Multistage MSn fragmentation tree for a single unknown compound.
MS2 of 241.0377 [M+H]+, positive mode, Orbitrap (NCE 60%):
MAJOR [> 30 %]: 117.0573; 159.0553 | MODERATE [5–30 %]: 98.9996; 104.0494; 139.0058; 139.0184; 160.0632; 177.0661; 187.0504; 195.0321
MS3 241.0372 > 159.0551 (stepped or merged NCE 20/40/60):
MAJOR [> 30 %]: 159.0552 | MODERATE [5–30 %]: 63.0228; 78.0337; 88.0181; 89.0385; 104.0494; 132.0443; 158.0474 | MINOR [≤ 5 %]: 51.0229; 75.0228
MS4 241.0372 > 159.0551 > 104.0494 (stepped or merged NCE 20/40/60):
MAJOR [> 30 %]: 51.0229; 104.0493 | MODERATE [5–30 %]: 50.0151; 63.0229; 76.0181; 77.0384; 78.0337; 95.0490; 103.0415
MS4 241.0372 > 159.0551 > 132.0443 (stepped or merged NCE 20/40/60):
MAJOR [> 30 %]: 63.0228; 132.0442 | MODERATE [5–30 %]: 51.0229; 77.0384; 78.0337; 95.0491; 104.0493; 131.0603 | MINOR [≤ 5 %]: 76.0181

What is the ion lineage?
C10H10ClN2O3+ -(CH3ClO2)-> C9H7N2O+ -(C2HNO)-> C7H6N+
C10H10ClN2O3+ -(CH3ClO2)-> C9H7N2O+ -(CHN)-> C8H6NO+
1. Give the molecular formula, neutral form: C10H9ClN2O3
2. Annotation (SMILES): O=C(O)c1ccc(Cl)c(N2CCNC2=O)c1
